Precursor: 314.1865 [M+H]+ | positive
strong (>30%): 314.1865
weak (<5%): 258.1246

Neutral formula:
C18H23N3O2
Which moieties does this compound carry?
amide; alcohol; benzene ring; pyrazole
Structure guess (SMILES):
Cn1nc(C(C)(C)C)cc1C(=O)N1CC(CO)c2ccccc21
Which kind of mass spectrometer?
Orbitrap ID-X
Energy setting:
NCE 20%
